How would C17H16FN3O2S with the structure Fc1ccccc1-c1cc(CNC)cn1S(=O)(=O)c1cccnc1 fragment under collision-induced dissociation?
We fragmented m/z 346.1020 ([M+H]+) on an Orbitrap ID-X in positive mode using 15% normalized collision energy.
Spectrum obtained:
strong (>30%): 315.060 [C16H12FN2O2S+]
medium (5-30%): 173.064
